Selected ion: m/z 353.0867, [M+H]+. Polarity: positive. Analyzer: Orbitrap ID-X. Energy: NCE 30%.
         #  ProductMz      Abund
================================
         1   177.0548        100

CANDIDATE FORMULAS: C16H16O9 (0.0 ppm), C11H23Cl2FN2O3S (+1.1 ppm), C14H22Cl2N2O2S (+4.3 ppm); 64 CHNOPSFCl formulas within 5 ppm
FORMULA: C16H16O9
PRECURSOR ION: C16H17O9+
FRAGMENTS: 177.0548 C10H9O3+
CLASS: Coumarins and derivatives / Coumarin glycosides
GROUPS: carboxylic acid; alcohol; glycoside; benzene ring
SMILES: Cc1cc(=O)oc2cc(OC3OC(C(=O)O)C(O)C(O)C3O)ccc12
NAME: 4-Methylumbelliferylglucuronide
